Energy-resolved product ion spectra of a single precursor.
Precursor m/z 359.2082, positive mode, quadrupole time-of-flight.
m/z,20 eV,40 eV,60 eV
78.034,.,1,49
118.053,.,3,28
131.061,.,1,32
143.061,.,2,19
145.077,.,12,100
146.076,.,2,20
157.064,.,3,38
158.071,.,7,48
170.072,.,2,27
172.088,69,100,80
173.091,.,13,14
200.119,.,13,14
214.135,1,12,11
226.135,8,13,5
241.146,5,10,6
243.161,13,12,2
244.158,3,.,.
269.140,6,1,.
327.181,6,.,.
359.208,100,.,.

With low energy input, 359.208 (C19H27N4O3+) is the prominent product ion; with high energy input, 145.077 (C9H9N2+) is.
adduct	[M+H]+
fragments	243.161 C14H19N4+, 226.135 C14H16N3+, 214.135 C13H16N3+, 200.119 C12H14N3+, 172.088 C10H10N3+, 170.072 C10H8N3+, 158.071 C9H8N3+, 145.077 C9H9N2+
formula	C19H26N4O3
smiles	COCC(C)(O)C(=O)N1Cc2cnn(-c3ccccn3)c2CC(C)(C)C1
